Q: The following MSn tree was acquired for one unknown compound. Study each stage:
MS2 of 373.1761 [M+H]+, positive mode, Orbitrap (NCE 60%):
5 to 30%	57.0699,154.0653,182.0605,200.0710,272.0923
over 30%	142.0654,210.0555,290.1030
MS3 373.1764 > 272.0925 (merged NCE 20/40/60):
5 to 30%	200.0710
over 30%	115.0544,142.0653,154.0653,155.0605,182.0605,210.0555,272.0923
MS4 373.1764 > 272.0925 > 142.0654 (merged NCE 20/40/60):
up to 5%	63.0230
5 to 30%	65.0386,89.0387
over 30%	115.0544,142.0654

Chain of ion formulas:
C20H25N2O5+ -(C5H11NO)-> C15H14NO4+
{"formula": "C20H24N2O5", "name": "3-Pyridinecarboxylic acid, 1,4-dihydro-6-(hydroxyphenylmethyl)-1-[2-[(3-methyl-1-oxobutyl)amino]ethyl]-4-oxo-", "smiles": "CC(C)CC(=O)NCCn1cc(C(=O)O)c(=O)cc1C(O)c1ccccc1"}
